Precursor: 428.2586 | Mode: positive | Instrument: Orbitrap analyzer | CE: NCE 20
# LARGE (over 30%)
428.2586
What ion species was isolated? [M]+. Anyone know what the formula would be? C29H34NO2+.
